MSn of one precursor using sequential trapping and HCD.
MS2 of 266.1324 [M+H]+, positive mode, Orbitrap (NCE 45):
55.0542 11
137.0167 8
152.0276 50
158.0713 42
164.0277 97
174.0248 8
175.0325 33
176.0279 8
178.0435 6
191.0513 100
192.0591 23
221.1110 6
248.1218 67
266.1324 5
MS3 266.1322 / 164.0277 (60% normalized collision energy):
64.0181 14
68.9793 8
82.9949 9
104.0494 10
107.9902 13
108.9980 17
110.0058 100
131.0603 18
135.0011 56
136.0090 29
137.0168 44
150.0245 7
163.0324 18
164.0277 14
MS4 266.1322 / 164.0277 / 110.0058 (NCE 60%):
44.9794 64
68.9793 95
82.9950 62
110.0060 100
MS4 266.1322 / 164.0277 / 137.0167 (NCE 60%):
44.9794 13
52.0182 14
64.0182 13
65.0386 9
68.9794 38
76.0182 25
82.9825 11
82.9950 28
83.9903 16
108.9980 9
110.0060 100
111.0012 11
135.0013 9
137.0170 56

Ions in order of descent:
C13H20N3OS+, minus C6H14O gives C7H6N3S+, minus C2H2N2 gives C5H4NS+
C13H20N3OS+, minus C6H14O gives C7H6N3S+, minus CHN gives C6H5N2S+
Formula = C13H19N3OS
Smiles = CC(C)(C)CC(O)CNc1ncnc2ccsc12
